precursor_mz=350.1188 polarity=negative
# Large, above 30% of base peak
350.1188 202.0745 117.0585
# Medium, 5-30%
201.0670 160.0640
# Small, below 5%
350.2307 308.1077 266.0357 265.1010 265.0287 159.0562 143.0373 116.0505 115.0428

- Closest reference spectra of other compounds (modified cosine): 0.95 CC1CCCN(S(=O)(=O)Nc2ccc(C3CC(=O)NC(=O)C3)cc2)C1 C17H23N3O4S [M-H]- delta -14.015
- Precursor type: [M-H]-
- Elemental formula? C16H21N3O4S
- Precursor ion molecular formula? C16H20N3O4S-
- Neutral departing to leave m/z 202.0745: C5H10NO2S
- Give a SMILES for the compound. CC1CCN(S(=O)(=O)Nc2ccc(C3CC(=O)NC(=O)C3)cc2)C1
- Instrument: Bruker timsTOF Pro 2
- Collision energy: stepped 20/40/60 eV
- CCS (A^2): 187.3
